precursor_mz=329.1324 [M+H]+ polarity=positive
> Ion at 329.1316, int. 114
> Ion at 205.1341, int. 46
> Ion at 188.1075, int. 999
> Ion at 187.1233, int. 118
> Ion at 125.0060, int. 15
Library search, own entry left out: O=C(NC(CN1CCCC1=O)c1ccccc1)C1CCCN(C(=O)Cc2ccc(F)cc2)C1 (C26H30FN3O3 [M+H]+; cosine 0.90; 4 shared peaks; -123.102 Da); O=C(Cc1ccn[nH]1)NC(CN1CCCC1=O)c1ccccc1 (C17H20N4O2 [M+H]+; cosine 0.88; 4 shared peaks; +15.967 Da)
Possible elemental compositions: C9H22FN6O2PS (+1.4 ppm), C18H20N2O2S (+1.8 ppm), C14H20N2O7 (-5.9 ppm); 60 CHNOPSFCl formulas within 10 ppm
Q: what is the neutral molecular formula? C18H20N2O2S
SMILES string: c1cccc(C(CN2CCCC2=O)NC(=O)Cc2cccs2)c1
Which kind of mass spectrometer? Bruker timsTOF Pro 2
Which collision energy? 20 eV
Collision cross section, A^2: 174.5
